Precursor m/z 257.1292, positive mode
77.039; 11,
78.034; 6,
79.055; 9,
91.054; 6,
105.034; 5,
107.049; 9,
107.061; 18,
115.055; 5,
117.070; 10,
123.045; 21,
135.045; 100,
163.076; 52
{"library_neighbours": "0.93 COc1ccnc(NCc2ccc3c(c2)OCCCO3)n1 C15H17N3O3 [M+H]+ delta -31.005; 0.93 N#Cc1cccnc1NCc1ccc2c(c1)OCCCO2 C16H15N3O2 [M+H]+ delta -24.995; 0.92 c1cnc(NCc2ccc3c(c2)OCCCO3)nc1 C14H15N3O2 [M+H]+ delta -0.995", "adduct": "[M+H]+", "neutral_mass": "256.1212", "candidate_formulas": "C9H22Cl2N4 (-0.9 ppm), C15H16N2O2 (+2.9 ppm), C13H21O3P (-3.5 ppm), C11H22ClFO3 (-8.7 ppm); 18 CHNOPSFCl formulas within 10 ppm", "formula": "C15H16N2O2", "precursor_ion": "C15H17N2O2+", "fragments": "163.076 C10H11O2+, 135.045 C8H7O2+, 123.045 C7H7O2+, 107.061 C6H7N2+, 77.039 C6H5+", "diagnostic_ions": "107.049 = hydroxybenzyl; 91.054 = benzyl/tropylium; 77.039 = phenyl", "smiles": "c1ccc(NCc2ccc3c(c2)OCCCO3)nc1", "instrument": "Bruker timsTOF Pro 2", "collision_energy": "40 eV", "ccs": "158.4"}
